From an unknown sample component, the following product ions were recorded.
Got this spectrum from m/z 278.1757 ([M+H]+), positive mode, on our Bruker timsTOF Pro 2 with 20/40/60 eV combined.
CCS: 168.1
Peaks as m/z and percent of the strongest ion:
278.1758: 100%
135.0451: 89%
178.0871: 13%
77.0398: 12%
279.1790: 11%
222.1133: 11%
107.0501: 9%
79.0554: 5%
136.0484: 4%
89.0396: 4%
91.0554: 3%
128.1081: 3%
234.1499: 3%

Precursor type [M+H]+; M(neutral) = 278.1757 - 1.0073 = 277.1684 Da.
Within 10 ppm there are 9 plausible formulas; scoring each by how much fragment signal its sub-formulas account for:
C9H23N7OS -0.2 ppm, 73%
C13H24FNO4 -1.9 ppm, 18%
C16H23NO3 +2.3 ppm, 91%
C11H24ClN5O +5.4 ppm, 70%
C9H20FN7O2 +7.8 ppm, 32%
Top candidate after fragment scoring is C16H23NO3 at +2.3 ppm with RDBE 6.
Major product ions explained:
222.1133 C12H16NO3+, loss of C4H8
178.0871 C10H12NO2+, loss of C6H12O
135.0451 C8H7O2+, loss of C8H17NO
107.0501 C7H7O+, loss of C9H17NO2
89.0396 C7H5+, loss of C9H19NO3
79.0554 C6H7+, loss of C10H17NO3
77.0398 C6H5+, loss of C10H19NO3; phenyl
So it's CC(C)C1CN(Cc2cccc(C(=O)O)c2)CCCO1, which fits C16H23NO3.
